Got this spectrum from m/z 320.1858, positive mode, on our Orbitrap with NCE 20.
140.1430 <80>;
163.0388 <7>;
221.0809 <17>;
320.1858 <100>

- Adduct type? [M+H]+
- Deduce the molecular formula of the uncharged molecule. C18H25NO4
- Which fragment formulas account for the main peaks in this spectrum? 221.0809 C12H13O4+, 163.0388 C9H7O3+, 140.1430 C9H18N+
- What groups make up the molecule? ester; tertiary amine; benzene ring; piperidine
- Which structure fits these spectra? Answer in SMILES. CC1CCN(CC(C)OC(=O)c2ccc3c(c2)OCCO3)CC1
